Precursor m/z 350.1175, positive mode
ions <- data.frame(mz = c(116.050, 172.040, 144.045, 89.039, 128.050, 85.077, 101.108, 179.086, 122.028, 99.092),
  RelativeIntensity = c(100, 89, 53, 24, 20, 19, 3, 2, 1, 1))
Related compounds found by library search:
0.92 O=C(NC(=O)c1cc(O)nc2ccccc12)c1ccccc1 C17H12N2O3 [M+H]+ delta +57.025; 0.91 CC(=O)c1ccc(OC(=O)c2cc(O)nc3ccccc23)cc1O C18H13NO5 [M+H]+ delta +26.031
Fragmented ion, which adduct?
[M+H]+
Chemical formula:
C16H19N3O4S
Compound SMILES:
CC1CN(C(=O)c2c[nH]c3ccccc3c2=O)CCN1S(C)(=O)=O
Instrument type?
Bruker timsTOF Pro 2
Which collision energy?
60 eV
Collision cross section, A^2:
174.9
